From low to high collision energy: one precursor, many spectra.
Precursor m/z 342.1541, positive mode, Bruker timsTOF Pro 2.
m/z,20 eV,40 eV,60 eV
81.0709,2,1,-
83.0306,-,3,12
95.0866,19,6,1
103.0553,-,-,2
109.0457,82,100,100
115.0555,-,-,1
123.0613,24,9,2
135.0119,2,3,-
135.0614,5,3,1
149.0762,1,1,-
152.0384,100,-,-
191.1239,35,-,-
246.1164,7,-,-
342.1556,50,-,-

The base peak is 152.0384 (C4H10NO3S+) when the collision energy is low and 109.0457 (C7H6F+) when it is high.
1. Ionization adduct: [M+H]+
2. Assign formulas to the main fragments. 191.1239 C13H16F+; 152.0384 C4H10NO3S+; 123.0613 C8H8F+; 109.0457 C7H6F+; 95.0866 C7H11+
3. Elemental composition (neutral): C17H24FNO3S
4. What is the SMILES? CCS(=O)(=O)CC(=O)NCC1(c2ccc(F)cc2)CCCCC1
